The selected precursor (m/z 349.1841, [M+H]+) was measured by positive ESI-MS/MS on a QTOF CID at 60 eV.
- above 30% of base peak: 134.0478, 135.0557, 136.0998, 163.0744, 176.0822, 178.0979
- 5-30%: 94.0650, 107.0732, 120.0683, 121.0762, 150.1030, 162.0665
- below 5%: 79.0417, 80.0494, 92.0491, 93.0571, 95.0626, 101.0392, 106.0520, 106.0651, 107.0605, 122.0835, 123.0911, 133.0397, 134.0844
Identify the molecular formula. C18H22F2N4O. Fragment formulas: 178.0979 C9H12N3O+; 176.0822 C9H10N3O+; 163.0744 C8H9N3O+; 162.0665 C8H8N3O+; 150.1030 C8H12N3+; 136.0998 C8H12N2+; 135.0557 C7H7N2O+; 134.0478 C7H6N2O+. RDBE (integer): 9. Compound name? 1-[1-(2,5-difluorophenyl)ethyl]-3-{[2-(dimethylamino)pyridin-4-yl]methyl}-1-methylurea. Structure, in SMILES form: CC(c1cc(F)ccc1F)N(C)C(=O)NCc1ccnc(N(C)C)c1.
